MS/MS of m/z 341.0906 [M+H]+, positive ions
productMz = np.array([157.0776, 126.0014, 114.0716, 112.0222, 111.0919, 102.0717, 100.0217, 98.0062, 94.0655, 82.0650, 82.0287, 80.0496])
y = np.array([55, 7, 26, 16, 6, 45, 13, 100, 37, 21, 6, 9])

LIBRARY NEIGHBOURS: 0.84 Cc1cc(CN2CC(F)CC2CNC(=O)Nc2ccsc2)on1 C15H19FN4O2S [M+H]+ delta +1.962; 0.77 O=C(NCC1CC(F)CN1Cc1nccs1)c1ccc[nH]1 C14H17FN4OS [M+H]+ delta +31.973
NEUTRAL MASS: 340.0828
CANDIDATE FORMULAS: C14H17FN4OS2 (+1.6 ppm), C10H18Cl2N6O3 (+4.6 ppm), C22H10F2N2 (+6.2 ppm), C9H17F4N2O5P (+6.5 ppm), C13H16ClF3N2O3 (+9.3 ppm); 97 CHNOPSFCl formulas within 10 ppm
FORMULA: C14H17FN4OS2
FRAGMENTS: 157.0776 C7H10FN2O+; 114.0716 C6H9FN+; 102.0717 C5H9FN+; 98.0062 C4H4NS+; 94.0655 C6H8N+
SMILES: O=C(NCC1CC(F)CN1Cc1nccs1)Nc1ccsc1
INSTRUMENT: Bruker timsTOF Pro 2
COLLISION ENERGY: 60 eV
CCS: 173.8
